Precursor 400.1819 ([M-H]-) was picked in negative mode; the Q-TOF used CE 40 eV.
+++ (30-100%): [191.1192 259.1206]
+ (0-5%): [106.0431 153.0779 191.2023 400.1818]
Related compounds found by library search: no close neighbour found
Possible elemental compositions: C20H27N5O2S (+1.6 ppm), C15H22F3N9O (-1.9 ppm), C12H26ClF2N9O2 (+6.4 ppm), C14H27ClF3N7O (-6.5 ppm); 84 CHNOPSFCl formulas within 10 ppm
Based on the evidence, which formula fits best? C20H27N5O2S
What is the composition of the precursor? C20H26N5O2S-
Assign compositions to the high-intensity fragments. 191.1192 C11H15N2O-
Structural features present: phenol, tertiary amine, urea, benzene ring, piperazine
Structure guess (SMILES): O=C(Nc1nnc(C2CCCCC2)s1)N1CCN(Cc2cccc(O)c2)CC1
Name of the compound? N-(5-cyclohexyl-1,3,4-thiadiazol-2-yl)-4-[(3-hydroxyphenyl)methyl]piperazine-1-carboxamide
